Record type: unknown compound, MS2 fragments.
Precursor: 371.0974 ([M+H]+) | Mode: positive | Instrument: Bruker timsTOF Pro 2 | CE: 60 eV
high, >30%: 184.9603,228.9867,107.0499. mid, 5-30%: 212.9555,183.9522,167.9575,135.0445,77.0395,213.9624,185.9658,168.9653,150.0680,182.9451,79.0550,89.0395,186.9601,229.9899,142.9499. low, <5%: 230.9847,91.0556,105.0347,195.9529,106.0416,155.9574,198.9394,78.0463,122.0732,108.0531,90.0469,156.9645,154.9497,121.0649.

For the [M+H]+ case the neutral comes to 371.0974 - 1.0073 = 370.0901 Da.
Elemental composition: C16H23BrN2O3, +2.5 ppm, RDBE 6.
How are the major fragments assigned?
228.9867 C9H10BrO2+, loss of C7H14N2O
212.9555 C8H6BrO2+, loss of C8H18N2O
184.9603 C7H6BrO+, loss of C9H18N2O2
183.9522 C7H5BrO+, loss of C9H19N2O2
167.9575 C7H5Br+, loss of C9H19N2O3
135.0445 C8H7O2+, loss of C8H17BrN2O
107.0499 C7H7O+, loss of C9H17BrN2O2; hydroxybenzyl
We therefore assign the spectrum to COc1cc(Br)c(CNC2CCN(C(C)=O)CC2)cc1OC, a compound of formula C16H23BrN2O3.
